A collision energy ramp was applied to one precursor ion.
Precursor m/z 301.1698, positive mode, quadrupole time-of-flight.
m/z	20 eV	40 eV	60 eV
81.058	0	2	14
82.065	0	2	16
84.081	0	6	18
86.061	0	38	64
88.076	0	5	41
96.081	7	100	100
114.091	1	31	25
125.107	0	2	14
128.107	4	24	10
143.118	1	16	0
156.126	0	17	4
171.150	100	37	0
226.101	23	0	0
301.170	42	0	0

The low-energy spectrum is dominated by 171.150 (C9H19N2O+), the high-energy spectrum by 96.081 (C6H10N+).
Which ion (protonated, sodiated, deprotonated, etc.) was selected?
[M+H]+
Give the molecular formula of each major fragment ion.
226.101 C10H16N3OS+; 171.150 C9H19N2O+; 156.126 C8H16N2O+; 143.118 C7H15N2O+; 128.107 C7H14NO+; 125.107 C7H13N2+; 114.091 C6H12NO+; 96.081 C6H10N+
Which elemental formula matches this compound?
C13H24N4O2S
Structure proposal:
CCOc1nnc(CN2CCC(N(C)CCO)C2C)s1
